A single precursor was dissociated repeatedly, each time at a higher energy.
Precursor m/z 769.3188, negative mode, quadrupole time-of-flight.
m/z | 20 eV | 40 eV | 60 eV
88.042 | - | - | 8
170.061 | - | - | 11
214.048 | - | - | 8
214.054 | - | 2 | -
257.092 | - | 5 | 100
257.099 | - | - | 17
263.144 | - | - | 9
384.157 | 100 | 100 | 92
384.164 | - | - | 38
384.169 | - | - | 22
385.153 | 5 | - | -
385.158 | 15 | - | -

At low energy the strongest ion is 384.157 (C20H22N3O5-), but at high energy 257.092 (C14H13N2O3-) outgrows it.
Question: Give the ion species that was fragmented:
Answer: [2M-H]-
Question: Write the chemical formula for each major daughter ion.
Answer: 384.157 C20H22N3O5-; 257.092 C14H13N2O3-; 170.061 C11H8NO-
Question: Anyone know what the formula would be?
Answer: C20H23N3O5
Question: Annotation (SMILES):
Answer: CN(CC(=O)O)CC1CN(C(=O)c2ccc(Oc3cccnc3)cc2)CCO1
Question: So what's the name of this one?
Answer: 2-[methyl({4-[4-(pyridin-3-yloxy)benzoyl]morpholin-2-yl}methyl)amino]acetic acid
